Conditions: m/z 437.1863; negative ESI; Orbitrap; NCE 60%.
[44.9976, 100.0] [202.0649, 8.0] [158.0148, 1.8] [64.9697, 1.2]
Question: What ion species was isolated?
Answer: [M+HCOO]-
Question: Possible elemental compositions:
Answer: C19H28N4O3S (-0.3 ppm), C17H22F2N8O (-0.9 ppm), C13H31Cl2FN6O2 (+2.9 ppm), C10H29ClN8O6 (-4.5 ppm); 42 CHNOPSFCl formulas within 5 ppm
Question: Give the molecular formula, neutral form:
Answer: C19H28N4O3S
Question: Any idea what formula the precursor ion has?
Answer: C20H29N4O5S-
Question: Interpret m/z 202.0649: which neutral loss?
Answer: C13H17NO3
Question: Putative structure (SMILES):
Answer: CCC(C)NC(=O)c1ccc(Cn2nc(C)c(S(=O)(=O)N(C)C)c2C)cc1
Question: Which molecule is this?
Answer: N-(BUTAN-2-YL)-4-{[4-(DIMETHYLSULFAMOYL)-3,5-DIMETHYL-1H-PYRAZOL-1-YL]METHYL}BENZAMIDE
